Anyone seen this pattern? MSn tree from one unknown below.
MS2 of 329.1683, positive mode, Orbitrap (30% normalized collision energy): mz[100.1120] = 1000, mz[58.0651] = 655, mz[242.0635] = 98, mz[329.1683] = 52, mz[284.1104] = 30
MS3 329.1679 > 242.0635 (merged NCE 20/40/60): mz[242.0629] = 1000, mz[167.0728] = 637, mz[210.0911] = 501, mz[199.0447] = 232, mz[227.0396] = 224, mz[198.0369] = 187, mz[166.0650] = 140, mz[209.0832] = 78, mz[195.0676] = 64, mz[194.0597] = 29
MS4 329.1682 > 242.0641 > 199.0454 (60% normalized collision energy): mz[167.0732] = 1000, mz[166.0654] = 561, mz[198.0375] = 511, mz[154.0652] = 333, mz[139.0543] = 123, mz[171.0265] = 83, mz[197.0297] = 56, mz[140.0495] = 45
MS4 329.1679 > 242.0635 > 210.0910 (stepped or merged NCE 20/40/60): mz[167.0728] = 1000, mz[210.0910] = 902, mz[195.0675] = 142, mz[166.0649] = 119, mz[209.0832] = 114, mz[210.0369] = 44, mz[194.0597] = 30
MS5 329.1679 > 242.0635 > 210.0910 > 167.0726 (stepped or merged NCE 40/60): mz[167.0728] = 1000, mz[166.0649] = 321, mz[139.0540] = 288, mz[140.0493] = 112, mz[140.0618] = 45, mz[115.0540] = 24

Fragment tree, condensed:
C19H25N2OS+ -(C5H13N)-> C14H12NOS+ -(C2H3O)-> C12H9NS+
C19H25N2OS+ -(C5H13N)-> C14H12NOS+ -(S)-> C14H12NO+ -(C2H3O)-> C12H9N+
- What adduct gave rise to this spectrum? [M+H]+
- What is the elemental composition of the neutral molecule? C19H24N2OS
- Structure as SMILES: COc1ccc2c(c1)N(CC(C)CN(C)C)c1ccccc1S2
- Compound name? Levomepromazine
